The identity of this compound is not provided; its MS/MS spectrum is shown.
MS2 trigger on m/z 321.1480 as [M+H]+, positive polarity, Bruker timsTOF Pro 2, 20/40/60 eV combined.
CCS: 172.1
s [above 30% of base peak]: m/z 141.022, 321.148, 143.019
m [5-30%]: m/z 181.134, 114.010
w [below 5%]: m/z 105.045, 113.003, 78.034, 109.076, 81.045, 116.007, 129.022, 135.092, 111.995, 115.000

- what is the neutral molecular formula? C16H21ClN4O
- Can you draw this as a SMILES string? CCn1nccc1C1OCCCC1CNc1ccncc1Cl
- Proposed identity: 3-chloro-N-{[(2R,3S)-2-(1-ethyl-1H-pyrazol-5-yl)oxan-3-yl]methyl}pyridin-4-amine
